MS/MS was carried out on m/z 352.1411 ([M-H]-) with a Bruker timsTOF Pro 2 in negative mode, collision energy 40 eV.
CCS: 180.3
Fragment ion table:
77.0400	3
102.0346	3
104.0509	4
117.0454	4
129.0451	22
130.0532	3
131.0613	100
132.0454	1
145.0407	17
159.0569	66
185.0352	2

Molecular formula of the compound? C18H19N5O3
For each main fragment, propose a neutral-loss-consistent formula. 159.0569 C9H7N2O-, 131.0613 C8H7N2-, 129.0451 C8H5N2-
Propose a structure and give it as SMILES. Cn1nccc1C1OCCC1NC(=O)Cn1c(=O)cnc2ccccc21
